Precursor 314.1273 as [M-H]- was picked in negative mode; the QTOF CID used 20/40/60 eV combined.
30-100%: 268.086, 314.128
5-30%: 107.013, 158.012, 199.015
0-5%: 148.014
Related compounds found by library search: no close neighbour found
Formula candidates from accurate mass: C14H22ClN3O3 (-1.2 ppm), C10H17F4N5O2 (+8.7 ppm), C10H26ClN5S2 (+8.8 ppm); 37 CHNOPSFCl formulas within 10 ppm
MolecularFormula: C14H22ClN3O3
Major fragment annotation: 268.086 C12H15ClN3O2-; 158.012 C5H5ClN3O-
Name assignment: 1-{[(5-chloro-2-methoxypyrimidin-4-yl)amino]methyl}-3-ethoxy-2,2-dimethylcyclobutan-1-ol
What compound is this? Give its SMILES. CCOC1CC(O)(CNc2nc(OC)ncc2Cl)C1(C)C
